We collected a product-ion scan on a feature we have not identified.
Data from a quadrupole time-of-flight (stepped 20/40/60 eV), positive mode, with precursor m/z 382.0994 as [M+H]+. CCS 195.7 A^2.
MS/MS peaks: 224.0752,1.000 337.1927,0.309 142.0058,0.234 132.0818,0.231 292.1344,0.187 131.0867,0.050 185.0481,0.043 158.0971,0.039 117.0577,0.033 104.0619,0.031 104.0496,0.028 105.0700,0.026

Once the [M+H]+ adduct is accounted for, M = 382.0994 - 1.0073 = 381.0921 Da.
Accurate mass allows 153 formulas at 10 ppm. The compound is C17H20ClN3O3S (+1.9 ppm, 9 rings plus double bonds).
The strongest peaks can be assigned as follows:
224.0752 C11H14NO2S+, loss of C6H7ClN2O
185.0481 C8H10ClN2O+, loss of C9H11NO2S
158.0971 C11H12N+, loss of C6H9ClN2O3S
142.0058 C6H5ClNO+, loss of C11H16N2O2S
132.0818 C9H10N+, loss of C8H11ClN2O3S
131.0867 C10H11+, loss of C7H10ClN3O3S
117.0577 C8H7N+, loss of C9H14ClN2O3S
104.0619 C8H8+, loss of C9H13ClN3O3S
Structural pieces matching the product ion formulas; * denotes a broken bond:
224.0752 *C(C)c1ccc(N2CCCS2(=O)=O)cc1
185.0481 *C(C)NC(=O)c1cc(Cl)cn1C
142.0058 *C(=O)c1cc(Cl)cn1C
117.0577 *NC(C)c1ccc(*)cc1
Everything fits 4-chloro-N-{1-[4-(1,1-dioxo-1lambda6,2-thiazolidin-2-yl)phenyl]ethyl}-1-methyl-1H-pyrrole-2-carboxamide, C17H20ClN3O3S, SMILES C(C)(NC(=O)c1cc(Cl)cn1C)c1ccc(N2CCCS2(=O)=O)cc1.
